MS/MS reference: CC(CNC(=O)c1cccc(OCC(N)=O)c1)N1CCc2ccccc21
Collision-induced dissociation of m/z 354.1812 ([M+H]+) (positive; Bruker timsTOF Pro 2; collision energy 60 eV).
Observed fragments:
BIG PEAKS (above 30% of base peak): 77.039 [C6H5+]	105.034 [C7H5O+]	121.029 [C7H5O2+]	133.029 [C8H5O2+]	178.050 [C9H8NO3+]
MID-SIZE PEAKS (5-30%): 75.024 [C6H3+]	93.034 [C6H5O+]	94.066 [C6H8N+]	104.050 [C7H6N+]	122.061 [C7H8NO+]	132.045 [C8H6NO+]	161.032
